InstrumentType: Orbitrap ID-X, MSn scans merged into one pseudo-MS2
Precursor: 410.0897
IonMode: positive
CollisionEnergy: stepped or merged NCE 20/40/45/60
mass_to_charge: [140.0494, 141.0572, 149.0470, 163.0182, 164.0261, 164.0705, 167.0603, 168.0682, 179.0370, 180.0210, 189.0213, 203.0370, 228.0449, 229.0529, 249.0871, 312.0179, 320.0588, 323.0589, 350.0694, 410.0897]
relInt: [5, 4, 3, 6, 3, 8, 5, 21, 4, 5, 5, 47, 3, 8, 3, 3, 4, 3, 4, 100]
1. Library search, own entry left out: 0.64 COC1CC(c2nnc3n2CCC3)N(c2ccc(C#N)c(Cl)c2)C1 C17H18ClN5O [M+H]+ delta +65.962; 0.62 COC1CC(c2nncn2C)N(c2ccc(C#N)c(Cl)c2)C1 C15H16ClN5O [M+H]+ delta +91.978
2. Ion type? [M+H]+
3. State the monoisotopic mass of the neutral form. 409.0829
4. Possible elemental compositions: C23H7N9 (0.0 ppm), C21H16ClN3O4 (-1.2 ppm), C14H30Cl2NO2PS2 (-2.1 ppm), C11H17Cl2F4N7O (+4.0 ppm); 101 CHNOPSFCl formulas within 5 ppm
5. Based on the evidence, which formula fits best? C21H16ClN3O4
6. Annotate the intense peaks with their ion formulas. 350.0694 C19H13ClN3O2+, 320.0588 C18H11ClN3O+, 164.0261 C9H7ClN+
7. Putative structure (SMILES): COc1cccc(OC)c1-c1cc(C(=O)O)nn1-c1ccnc2cc(Cl)ccc12
